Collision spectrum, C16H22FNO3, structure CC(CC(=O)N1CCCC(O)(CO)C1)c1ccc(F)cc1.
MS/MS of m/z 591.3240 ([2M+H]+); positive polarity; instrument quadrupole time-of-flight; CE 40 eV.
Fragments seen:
96.0829 147
114.0915 237 C6H12NO+
132.1029 73 C6H14NO2+
296.1662 999 C16H23FNO3+
Ion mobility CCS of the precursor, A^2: 226.3
